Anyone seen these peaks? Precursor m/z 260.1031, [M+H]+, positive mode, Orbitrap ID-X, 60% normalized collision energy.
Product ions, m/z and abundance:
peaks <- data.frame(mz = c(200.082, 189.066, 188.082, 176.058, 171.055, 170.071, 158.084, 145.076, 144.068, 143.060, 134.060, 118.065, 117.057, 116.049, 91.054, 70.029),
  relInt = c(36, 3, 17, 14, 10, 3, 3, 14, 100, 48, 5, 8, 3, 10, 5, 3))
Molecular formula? C13H13N3O3. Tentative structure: n1(-c2cccc(C(=O)NCCC(=O)O)c2)ccnc1.
